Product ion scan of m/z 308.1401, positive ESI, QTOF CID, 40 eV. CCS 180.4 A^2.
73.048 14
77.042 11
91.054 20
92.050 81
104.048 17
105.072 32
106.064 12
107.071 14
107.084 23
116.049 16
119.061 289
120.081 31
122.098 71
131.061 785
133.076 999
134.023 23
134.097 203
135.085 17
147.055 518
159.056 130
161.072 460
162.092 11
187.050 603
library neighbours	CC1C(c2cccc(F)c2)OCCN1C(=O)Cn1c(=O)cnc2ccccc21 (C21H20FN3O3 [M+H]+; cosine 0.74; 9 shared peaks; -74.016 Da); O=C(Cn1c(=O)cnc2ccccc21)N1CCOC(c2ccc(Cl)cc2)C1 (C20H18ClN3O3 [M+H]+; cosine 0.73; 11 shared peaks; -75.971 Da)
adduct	[M+H]+
candidate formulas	C12H23Cl2N5 (-0.7 ppm), C18H17N3O2 (+2.4 ppm), C10H21F4N3OS (-4.3 ppm), C14H23ClFNO3 (-7.2 ppm), C15H21N3O2S (-8.5 ppm); 30 CHNOPSFCl formulas within 10 ppm
formula	C18H17N3O2
fragments	187.050 C10H7N2O2+; 161.072 C9H9N2O+; 159.056 C9H7N2O+; 147.055 C8H7N2O+; 134.097 C9H12N+; 133.076 C8H9N2+; 131.061 C8H7N2+; 119.061 C7H7N2+
groups	amide; benzene ring
name	N-(3,5-dimethylphenyl)-2-(2-oxo-1,2-dihydroquinoxalin-1-yl)acetamide
smiles	C(=O)(Cn1c(=O)cnc2ccccc21)Nc1cc(C)cc(C)c1
